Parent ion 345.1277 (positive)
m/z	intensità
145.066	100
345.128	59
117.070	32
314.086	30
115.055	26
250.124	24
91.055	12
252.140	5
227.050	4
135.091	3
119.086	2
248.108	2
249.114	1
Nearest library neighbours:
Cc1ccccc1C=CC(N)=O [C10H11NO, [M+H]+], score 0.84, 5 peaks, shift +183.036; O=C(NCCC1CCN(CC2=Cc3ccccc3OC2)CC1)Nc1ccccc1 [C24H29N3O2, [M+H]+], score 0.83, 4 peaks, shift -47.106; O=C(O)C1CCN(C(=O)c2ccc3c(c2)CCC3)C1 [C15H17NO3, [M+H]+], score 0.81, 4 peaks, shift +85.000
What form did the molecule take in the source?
[M+H]+
From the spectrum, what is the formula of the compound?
C18H20N2O3S
Can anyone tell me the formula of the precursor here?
C18H21N2O3S+
Can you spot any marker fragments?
91.055 = benzyl/tropylium
Double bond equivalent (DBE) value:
10
Groups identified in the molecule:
amide, sulfonamide, benzene ring
In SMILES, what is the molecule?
CNS(=O)(=O)c1ccc(NC(=O)c2ccc3c(c2)CCC3)cc1C
MS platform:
Bruker timsTOF Pro 2
Energy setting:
20/40/60 eV combined
Collision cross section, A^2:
190.6
